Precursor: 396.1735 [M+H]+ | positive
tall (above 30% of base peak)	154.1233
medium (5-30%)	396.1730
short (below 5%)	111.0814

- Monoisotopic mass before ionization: 395.1657
- Which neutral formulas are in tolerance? C21H27ClFNO3 (-0.3 ppm), C19H23F2N3O4 (+1.4 ppm), C20H30NO3PS (-5.5 ppm), C15H29ClF3NO5 (-6.1 ppm), C24H23F2NO2 (-8.8 ppm); 98 CHNOPSFCl formulas within 10 ppm
- Proposed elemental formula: C19H23F2N3O4
- What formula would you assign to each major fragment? 154.1233 C9H16NO+, 111.0814 C7H11O+
- Proposed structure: c1(CN2CCC3(CCCOC3)C2)nc(-c2ccc(OC(F)F)c(OC)c2)no1
- Which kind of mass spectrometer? Bruker timsTOF Pro 2
- Energy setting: 20 eV
- Collision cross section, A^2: 202.2
